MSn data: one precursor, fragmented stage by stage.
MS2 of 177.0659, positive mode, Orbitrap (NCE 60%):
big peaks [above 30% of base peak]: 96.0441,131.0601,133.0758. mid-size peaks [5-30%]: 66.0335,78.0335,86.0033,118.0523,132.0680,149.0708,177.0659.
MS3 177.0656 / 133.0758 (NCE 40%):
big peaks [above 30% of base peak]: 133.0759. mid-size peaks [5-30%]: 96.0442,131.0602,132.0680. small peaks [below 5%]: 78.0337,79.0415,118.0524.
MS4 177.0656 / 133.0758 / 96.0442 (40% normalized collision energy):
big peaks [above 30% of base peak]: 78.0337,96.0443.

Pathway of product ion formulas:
C9H9N2O2+, minus CO2 gives C8H9N2+
Adduct	[M+H]+
Formula	C9H8N2O2
Smiles	Cc1cnc2cc(C(=O)O)ccn12
Name	3-METHYLIMIDAZO[1,2-A]PYRIDINE-7-CARBOXYLIC ACID
